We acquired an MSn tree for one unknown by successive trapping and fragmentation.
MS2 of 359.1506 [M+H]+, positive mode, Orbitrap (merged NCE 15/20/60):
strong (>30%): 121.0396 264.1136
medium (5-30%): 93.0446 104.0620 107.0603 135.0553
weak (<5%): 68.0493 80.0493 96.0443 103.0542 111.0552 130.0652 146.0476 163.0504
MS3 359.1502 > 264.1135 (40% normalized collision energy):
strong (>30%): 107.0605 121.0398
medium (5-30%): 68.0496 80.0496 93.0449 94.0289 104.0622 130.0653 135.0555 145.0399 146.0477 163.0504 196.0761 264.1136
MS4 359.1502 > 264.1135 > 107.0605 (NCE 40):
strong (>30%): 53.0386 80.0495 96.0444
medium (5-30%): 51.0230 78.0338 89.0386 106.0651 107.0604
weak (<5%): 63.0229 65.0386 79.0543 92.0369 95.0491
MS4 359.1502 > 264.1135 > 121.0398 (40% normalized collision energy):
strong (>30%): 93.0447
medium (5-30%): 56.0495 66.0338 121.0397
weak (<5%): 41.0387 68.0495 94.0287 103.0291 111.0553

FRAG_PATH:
C21H19N4O2+ -(C5H5NO)-> C16H14N3O+
{"formula": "C21H18N4O2", "smiles": "Nc1ncccc1-c1cc(Cc2ccc(COc3ccccn3)cc2)no1"}
